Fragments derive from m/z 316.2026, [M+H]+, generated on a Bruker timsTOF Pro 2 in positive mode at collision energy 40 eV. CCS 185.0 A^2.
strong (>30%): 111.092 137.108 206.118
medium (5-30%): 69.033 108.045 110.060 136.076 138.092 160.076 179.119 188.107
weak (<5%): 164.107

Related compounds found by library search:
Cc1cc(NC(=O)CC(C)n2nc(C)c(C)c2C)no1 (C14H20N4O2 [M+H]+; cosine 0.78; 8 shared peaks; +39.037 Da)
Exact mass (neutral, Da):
315.1947
Formula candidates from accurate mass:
C11H25N9S (-0.1 ppm), C9H27FN7O2P (+1.7 ppm), C18H25N3O2 (+2.1 ppm), C8H26FN9OS (-3.8 ppm), C11H22FN9O (+6.9 ppm); 18 CHNOPSFCl formulas within 10 ppm
Anyone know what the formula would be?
C18H25N3O2
Which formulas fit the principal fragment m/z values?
206.118 C12H16NO2+, 138.092 C8H12NO+, 137.108 C8H13N2+, 111.092 C6H11N2+, 108.045 C6H6NO+
Structure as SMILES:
CCOc1ccc(NC(=O)CC(C)n2nc(C)c(C)c2C)cc1
Library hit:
N-(4-ethoxyphenyl)-3-(3,4,5-trimethyl-1H-pyrazol-1-yl)butanamide
